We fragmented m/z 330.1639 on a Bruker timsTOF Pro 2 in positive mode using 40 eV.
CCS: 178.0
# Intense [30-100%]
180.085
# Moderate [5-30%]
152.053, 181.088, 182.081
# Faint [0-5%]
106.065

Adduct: [M+H]+
Formula: C18H23N3OS
Fragments: 180.085 C10H14NS+; 152.053 C8H10NS+; 106.065 C7H8N+
Smiles: NC(=O)C(NCCCc1nc2c(s1)CCCC2)c1ccccc1
